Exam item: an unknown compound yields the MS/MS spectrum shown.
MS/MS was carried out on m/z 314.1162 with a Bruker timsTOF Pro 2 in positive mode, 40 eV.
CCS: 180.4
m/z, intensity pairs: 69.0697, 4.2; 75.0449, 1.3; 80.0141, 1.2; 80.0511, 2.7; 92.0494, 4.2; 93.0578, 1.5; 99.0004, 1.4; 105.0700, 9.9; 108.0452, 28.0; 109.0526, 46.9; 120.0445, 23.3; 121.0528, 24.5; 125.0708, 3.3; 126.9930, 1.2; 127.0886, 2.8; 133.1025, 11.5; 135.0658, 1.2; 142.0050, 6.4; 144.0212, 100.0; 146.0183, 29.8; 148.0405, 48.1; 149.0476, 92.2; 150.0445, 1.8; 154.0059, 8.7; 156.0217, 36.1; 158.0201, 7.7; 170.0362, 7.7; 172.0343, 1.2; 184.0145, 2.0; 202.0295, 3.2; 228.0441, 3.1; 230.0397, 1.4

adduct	[M+H]+
neutral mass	313.1081
precursor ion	C15H21ClNO4+
fragments	149.0476 C8H7NO2+, 148.0405 C8H6NO2+, 144.0212 C6H7ClNO+
formula	C15H20ClNO4
rdbe	6
groups	amide, alcohol, benzene ring, aryl chloride
smiles	O=C(COCCO)Nc1ccc(OC2CCCC2)c(Cl)c1
